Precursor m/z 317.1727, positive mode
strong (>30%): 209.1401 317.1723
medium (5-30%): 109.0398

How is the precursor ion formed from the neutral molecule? [M+H]+. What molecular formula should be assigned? C15H20N6O2. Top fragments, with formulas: 209.1401 C10H17N4O+; 109.0398 C5H5N2O+. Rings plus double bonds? 9. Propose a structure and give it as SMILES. c1(OCC)ccnc(N2CCN(C(=O)c3cn[nH]c3C)CC2)n1. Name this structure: 4-ethoxy-2-[4-(5-methyl-1H-pyrazole-4-carbonyl)piperazin-1-yl]pyrimidine. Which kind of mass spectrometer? Bruker timsTOF Pro 2. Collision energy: 20 eV.
